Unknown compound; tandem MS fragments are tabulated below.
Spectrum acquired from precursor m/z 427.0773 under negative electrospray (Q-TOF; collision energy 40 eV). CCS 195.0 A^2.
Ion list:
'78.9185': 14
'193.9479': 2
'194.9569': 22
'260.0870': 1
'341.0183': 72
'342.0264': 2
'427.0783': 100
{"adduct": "[M-H]-", "diagnostic_ions": "78.9185 = bromide", "formula": "C20H21BrN4O2", "rdbe": "12", "smiles": "O=C(NCc1cccc(CN2CCOCC2)c1)c1cc(Br)cc2[nH]cnc12"}
